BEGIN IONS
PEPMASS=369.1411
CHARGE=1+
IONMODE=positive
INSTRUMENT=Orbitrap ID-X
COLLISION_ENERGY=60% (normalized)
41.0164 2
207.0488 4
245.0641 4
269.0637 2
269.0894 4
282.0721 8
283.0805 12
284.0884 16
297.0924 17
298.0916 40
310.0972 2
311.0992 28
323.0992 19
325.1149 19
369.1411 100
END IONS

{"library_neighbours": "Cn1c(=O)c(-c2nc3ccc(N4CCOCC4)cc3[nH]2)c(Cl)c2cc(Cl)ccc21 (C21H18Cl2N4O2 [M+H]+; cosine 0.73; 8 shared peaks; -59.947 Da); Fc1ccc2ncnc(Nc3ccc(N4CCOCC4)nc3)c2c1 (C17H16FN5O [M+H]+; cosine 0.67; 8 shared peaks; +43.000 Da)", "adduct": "[M+H]+", "candidate_formulas": "C21H18F2N2O2 (+0.5 ppm), C26H21Cl (+1.8 ppm), C16H19ClF2N6 (+2.8 ppm), C17H25N2O3PS (+4.0 ppm), C10H21ClN8O5 (+4.0 ppm); 50 CHNOPSFCl formulas within 5 ppm", "formula": "C21H18F2N2O2", "fragments": "323.0992 C19H13F2N2O+; 311.0992 C18H13F2N2O+; 298.0916 C17H12F2N2O+", "smiles": "Oc1c(F)cc(-c2cnccc2-c2ccc(N3CCOCC3)cc2)cc1F"}
